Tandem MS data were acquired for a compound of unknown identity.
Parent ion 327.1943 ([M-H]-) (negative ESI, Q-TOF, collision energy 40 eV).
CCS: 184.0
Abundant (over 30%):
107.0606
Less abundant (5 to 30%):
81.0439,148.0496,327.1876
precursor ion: C17H23N6O-
fragments: 148.0496 C7H6N3O-; 107.0606 C6H7N2-; 81.0439 C4H5N2-
formula: C17H24N6O
groups: tertiary amine, urea, pyridine, piperazine, imidazole
smiles: CCN1CCN(C(=O)Nc2ccncc2C)CC1c1nccn1C
